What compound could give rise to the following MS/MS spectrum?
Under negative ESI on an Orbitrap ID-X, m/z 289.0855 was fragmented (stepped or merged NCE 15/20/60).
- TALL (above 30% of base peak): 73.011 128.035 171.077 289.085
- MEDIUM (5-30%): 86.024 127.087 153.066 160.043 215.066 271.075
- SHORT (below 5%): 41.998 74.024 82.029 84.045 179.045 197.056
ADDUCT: [M-H]-
FORMULA: C11H18N2O5S
SMILES: C=CCSCC(NC(=O)CCC(N)C(=O)O)C(=O)O
NAME: gamma-Glutamyl-S-allylcysteine
